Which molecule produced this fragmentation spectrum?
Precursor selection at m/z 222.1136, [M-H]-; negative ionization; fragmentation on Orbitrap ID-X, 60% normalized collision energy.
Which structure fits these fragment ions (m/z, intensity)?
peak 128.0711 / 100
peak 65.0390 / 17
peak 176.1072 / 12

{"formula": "C12H17NO3", "smiles": "O=C(O)C1CCCCN1C(=O)C1CC=CC1"}
